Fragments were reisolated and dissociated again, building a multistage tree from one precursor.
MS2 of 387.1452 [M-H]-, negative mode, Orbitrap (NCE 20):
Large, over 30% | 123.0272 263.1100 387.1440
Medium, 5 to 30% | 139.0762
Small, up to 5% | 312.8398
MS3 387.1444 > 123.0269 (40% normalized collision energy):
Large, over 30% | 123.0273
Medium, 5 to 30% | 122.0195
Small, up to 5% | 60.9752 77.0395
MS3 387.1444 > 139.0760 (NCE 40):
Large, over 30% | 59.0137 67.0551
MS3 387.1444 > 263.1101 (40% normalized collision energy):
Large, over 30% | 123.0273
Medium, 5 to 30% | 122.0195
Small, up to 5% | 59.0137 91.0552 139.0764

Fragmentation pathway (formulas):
C22H27O2S2- -(C15H20O2S)-> C7H7S-
C22H27O2S2- -(C14H16S2)-> C8H11O2-
C22H27O2S2- -(C7H8S)-> C15H19O2S-
Identify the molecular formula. C22H28O2S2. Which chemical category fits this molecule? Fatty Acyls / Fatty acids and conjugates. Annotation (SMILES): O=C(O)CCCCC(CCSCc1ccccc1)SCc1ccccc1.
